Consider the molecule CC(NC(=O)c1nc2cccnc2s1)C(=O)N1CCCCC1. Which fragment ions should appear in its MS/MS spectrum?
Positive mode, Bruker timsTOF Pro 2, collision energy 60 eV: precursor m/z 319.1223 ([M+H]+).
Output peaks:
# m/z (Th)|Abundance
70.0287|2.2
76.0180|2.6
84.0808|38.4
86.0966|22.8
103.0293|33.8
110.0067|5.3
112.0762|5.2
112.1123|78.7
115.0507|3.4
136.0088|10.8
137.0172|100.0
140.1082|2.3
151.0347|2.4
163.0337|7.2
178.0437|2.1
191.0145|2.4
206.0389|12.7
Collision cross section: 185.5
